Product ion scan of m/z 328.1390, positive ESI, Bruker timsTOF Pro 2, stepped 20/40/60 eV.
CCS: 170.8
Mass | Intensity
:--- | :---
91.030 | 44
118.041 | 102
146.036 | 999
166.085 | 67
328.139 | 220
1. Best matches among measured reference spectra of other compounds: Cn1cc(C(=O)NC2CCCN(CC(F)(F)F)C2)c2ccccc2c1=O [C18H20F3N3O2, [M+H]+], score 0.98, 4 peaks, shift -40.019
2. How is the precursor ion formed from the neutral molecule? [M+H]+
3. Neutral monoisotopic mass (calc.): 327.1307
4. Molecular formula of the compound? C14H16F3N5O
5. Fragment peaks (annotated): 166.085 C7H11F3N+; 146.036 C7H4N3O+
6. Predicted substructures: amide; tertiary amine; piperidine; pyrazole; trifluoromethyl
7. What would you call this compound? N-[1-(2,2,2-trifluoroethyl)piperidin-4-yl]pyrazolo[1,5-a]pyrazine-3-carboxamide
8. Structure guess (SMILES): O=C(NC1CCN(CC(F)(F)F)CC1)c1cnn2ccncc12
